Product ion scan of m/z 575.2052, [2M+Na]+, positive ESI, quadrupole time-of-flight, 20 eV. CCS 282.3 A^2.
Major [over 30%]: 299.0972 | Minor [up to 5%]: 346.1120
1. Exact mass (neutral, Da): 276.1074
2. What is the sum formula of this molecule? C15H14F2N2O
3. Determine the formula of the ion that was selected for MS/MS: C30H28F4N4NaO2+
4. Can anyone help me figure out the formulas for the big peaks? 299.0972 C15H14F2N2NaO+
